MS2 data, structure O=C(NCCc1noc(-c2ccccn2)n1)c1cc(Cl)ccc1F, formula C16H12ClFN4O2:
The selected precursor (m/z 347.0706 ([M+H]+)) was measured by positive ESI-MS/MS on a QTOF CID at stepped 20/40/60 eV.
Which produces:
78.034 23
105.045 3
106.029 7
108.983 4
128.991 38
156.986 100
173.082 28
174.066 7
224.039 10
347.071 20
